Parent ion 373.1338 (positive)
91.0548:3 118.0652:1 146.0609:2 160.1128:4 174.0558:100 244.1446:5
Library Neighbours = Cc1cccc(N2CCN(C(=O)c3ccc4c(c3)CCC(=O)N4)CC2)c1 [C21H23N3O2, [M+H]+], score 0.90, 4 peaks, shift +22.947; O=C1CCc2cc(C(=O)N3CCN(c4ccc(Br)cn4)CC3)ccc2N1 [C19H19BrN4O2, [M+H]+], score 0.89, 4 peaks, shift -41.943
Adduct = [M+H]+
Neutral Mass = 372.1256
Formula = C18H20N4O3S
Smiles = O=C1CCc2cc(C(=O)Nc3nc(CN4CCOCC4)cs3)ccc2N1
Name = N-{4-[(morpholin-4-yl)methyl]-1,3-thiazol-2-yl}-2-oxo-1,2,3,4-tetrahydroquinoline-6-carboxamide
Instrument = Bruker timsTOF Pro 2
Collision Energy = 40 eV
Ccs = 198.8
